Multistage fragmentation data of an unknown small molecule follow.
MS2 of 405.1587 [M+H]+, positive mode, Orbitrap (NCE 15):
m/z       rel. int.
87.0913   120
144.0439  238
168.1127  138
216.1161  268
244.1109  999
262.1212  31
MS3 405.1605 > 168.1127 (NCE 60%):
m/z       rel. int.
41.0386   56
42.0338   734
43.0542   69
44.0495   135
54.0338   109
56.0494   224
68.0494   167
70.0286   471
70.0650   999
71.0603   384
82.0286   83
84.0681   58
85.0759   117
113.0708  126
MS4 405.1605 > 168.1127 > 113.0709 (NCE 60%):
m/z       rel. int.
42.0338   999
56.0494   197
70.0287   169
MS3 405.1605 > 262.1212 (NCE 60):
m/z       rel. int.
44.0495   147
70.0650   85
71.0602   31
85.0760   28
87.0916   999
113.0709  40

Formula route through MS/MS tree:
C19H25N4O4S+ -(C11H11NO3S)-> C8H14N3O+ -(C3H5N)-> C5H9N2O+
C19H25N4O4S+ -(C9H5NO)-> C10H20N3O3S+
Formula	C19H24N4O4S
Smiles	CSCCC(NC(=O)N1CCN(C(=O)c2c[nH]c3ccccc23)CC1)C(=O)O
